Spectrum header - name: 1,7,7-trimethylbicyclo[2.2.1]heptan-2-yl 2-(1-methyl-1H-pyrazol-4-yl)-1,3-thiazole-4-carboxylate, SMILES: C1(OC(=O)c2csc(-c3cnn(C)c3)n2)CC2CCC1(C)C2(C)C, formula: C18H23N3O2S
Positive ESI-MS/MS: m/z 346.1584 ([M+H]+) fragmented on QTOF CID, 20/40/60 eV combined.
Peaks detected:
- strong (> 30 %): 81.070 [C6H9+], 137.133 [C10H17+]
- medium (5–30 %): 79.054 [C6H7+], 95.086 [C7H11+], 120.056, 164.027 [C7H6N3S+], 192.023 [C8H6N3OS+], 210.035
- weak (≤ 5 %): 168.083
